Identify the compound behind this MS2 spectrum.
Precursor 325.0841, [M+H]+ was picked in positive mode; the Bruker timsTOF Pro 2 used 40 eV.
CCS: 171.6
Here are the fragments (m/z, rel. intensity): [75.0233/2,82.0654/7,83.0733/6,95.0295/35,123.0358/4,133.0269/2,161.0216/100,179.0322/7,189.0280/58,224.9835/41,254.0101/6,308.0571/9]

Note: [M+H]+ assumed; M = 325.0841 - 1.0073 = 324.0768 Da.
Of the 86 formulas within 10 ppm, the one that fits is C12H15F3N2O3S (+3.9 ppm, RDBE 5).
Diagnostic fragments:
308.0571 C12H13F3NO3S+, loss of ammonia (H3N)
254.0101 C8H7F3NO3S+, loss of C4H9N
224.9835 C7H4F3O3S+, loss of C5H12N2
161.0216 C7H4F3O+, loss of C5H12N2O2S
82.0654 C5H8N+, loss of C7H8F3NO3S
Fragments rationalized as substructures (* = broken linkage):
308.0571 *CC1CCN(S(=O)(=O)c2cccc(OC(F)(F)F)c2)C1
224.9835 *S(=O)(=O)c1cccc(OC(F)(F)F)c1
161.0216 *c1cccc(OC(F)(F)F)c1
82.0654 *CC1CCN(*)C1
What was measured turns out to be NCC1CCN(S(=O)(=O)c2cccc(OC(F)(F)F)c2)C1, i.e. C12H15F3N2O3S.
Remember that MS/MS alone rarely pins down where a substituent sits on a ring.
